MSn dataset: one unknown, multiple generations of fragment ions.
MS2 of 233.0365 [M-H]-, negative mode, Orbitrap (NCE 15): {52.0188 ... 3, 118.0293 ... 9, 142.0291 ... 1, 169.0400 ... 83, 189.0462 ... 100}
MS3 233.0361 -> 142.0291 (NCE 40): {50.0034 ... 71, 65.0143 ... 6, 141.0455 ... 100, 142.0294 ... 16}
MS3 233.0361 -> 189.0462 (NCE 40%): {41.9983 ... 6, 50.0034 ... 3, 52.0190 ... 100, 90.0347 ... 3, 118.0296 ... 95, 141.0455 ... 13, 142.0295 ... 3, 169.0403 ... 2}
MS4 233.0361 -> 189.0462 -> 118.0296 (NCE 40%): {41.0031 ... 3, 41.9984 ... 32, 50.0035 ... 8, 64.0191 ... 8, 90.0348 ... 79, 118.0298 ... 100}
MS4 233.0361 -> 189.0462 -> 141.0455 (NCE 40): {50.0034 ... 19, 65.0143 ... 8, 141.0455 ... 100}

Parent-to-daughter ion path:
C11H6FN2O3- -(CO2)-> C10H6FN2O- -(CHFO)-> C9H5N2-
Best-fit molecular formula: C11H7FN2O3. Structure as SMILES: O=C(O)c1ccc(=O)n(-c2ccccc2F)n1. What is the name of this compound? 1-(2-FLUOROPHENYL)-6-OXO-1,6-DIHYDROPYRIDAZINE-3-CARBOXYLIC ACID.
